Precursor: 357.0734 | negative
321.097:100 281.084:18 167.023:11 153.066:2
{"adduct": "[M+Cl]-", "formula": "C12H14F4N4O2", "fragments": "321.097 C12H13F4N4O2-, 281.084 C12H11F2N4O2-, 167.023 C5H3F4N2-", "smiles": "FC(F)C1(O)CC(C(F)F)=NN1C(=O)Cn1nc(C)cc1C", "instrument": "Orbitrap ID-X", "collision_energy": "NCE 20"}
